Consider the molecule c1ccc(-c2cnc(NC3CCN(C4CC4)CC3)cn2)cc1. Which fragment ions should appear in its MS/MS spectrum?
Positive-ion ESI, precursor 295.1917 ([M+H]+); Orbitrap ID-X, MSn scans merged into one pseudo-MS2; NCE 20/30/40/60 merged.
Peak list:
55.054:34[C4H7+] 56.049:4[C3H6N+] 70.065:22[C4H8N+] 82.065:4[C5H8N+] 84.081:7[C5H10N+] 96.081:10[C6H10N+] 124.112:100[C8H14N+] 128.049:4 210.103:6[C13H12N3+] 224.118:33[C14H14N3+] 238.134:13[C15H16N3+] 295.192:49[C18H23N4+]
